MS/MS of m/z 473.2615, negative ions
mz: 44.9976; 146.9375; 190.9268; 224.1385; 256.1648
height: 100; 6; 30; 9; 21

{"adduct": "[M+HCOO]-", "candidate_formulas": "C20H36N4O6 (-0.4 ppm), C23H41ClN2OS (+1.1 ppm), C29H33FN2 (+1.2 ppm); 32 CHNOPSFCl formulas within 5 ppm", "formula": "C20H36N4O6", "fragments": "44.9976 CHO2-", "smiles": "C(NC(=O)N1CCN(C(=O)NC(C(=O)OC)C(C)CC)CC1)(C(=O)OC)C(C)CC", "instrument": "Orbitrap ID-X", "collision_energy": "20% (normalized)"}
